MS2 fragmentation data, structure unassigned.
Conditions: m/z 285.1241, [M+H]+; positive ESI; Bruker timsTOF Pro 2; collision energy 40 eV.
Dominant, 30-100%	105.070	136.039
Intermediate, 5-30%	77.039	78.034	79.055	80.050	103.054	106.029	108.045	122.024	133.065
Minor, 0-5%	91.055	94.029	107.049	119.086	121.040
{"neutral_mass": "284.1161", "precursor_ion": "C16H17N2O3+", "fragments": "136.039 C7H6NO2+, 122.024 C6H4NO2+, 105.070 C8H9+, 80.050 C5H6N+, 78.034 C5H4N+", "diagnostic_ions": "77.039 = phenyl", "formula": "C16H16N2O3", "groups": "amide; methoxy; benzene ring; pyridine", "smiles": "O(C)c1ncccc1C(=O)NC1COc2ccccc2C1", "name": "N-(3,4-dihydro-2H-1-benzopyran-3-yl)-2-methoxypyridine-3-carboxamide"}
